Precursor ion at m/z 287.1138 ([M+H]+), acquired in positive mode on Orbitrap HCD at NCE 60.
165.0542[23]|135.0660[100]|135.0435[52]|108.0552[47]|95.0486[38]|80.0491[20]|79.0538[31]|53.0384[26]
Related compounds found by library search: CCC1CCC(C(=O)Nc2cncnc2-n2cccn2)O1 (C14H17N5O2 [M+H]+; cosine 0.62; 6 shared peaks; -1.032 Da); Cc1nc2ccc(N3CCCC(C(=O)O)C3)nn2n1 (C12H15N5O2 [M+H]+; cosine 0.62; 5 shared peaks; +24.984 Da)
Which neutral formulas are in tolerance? C14H14N4O3 (-0.2 ppm), C14H22O2S2 (+1.4 ppm), C7H20ClN6O2P (-3.0 ppm), C8H20Cl2N6O (-3.6 ppm); 17 CHNOPSFCl formulas within 5 ppm
Which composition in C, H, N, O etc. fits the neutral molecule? C14H14N4O3
Assigned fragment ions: 135.0660 C6H7N4+; 135.0435 C8H7O2+; 108.0552 C5H6N3+
What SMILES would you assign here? c1(CNc2n[nH]c(C)c2C#N)cc2c(cc1OC)OCO2
